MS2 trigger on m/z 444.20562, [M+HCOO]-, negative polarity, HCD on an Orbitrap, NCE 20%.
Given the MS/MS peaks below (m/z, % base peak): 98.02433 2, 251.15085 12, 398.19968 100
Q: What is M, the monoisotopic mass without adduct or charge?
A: 399.2071
Q: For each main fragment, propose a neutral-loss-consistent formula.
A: 398.19968 C21H25FN5O2-; 251.15085 C12H19N4O2-
Q: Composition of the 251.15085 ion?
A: C12H19N4O2-
Q: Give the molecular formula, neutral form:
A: C21H26FN5O2
Q: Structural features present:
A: amide; benzene ring; indole; pyrazole; aryl fluoride
Q: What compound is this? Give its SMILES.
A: CC(=O)NC(Cc1c[nH]c2cc(F)ccc12)C(=O)Nc1cc(CC(C)(C)C)[nH]n1
